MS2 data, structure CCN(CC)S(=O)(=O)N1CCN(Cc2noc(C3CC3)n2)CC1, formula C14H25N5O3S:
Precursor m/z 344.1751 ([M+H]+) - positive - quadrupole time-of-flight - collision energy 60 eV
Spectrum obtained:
strong (>30%): 99.0921 [C5H11N2+] 97.0763 [C5H9N2+]
medium (5-30%): 163.0545 96.0686 [C5H8N2+] 86.0971 [C5H12N+] 85.0767 [C4H9N2+] 83.0606 [C4H7N2+] 82.0528 [C4H6N2+]
CCS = 181.1
